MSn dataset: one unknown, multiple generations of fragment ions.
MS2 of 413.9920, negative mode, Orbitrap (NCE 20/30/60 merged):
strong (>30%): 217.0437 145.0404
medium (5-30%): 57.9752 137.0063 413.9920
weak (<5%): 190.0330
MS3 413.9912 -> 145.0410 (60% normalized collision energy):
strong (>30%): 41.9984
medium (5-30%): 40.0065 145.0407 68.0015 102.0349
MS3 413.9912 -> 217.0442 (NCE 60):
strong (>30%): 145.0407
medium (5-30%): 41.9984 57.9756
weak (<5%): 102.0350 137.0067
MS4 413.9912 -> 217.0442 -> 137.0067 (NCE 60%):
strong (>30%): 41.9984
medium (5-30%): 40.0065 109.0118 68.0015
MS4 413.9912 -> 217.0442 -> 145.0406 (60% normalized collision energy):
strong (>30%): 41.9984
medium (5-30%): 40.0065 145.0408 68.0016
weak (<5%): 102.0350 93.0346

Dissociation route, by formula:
C18H13BrN3O2S- -(C7H4BrNO)-> C11H9N2OS-
Q: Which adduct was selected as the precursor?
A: [M-H]-
Q: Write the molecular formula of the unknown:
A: C18H14BrN3O2S
Q: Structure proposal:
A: c1cccc(C(=O)Nc2nc(CC(=O)Nc3cccc(Br)c3)cs2)c1
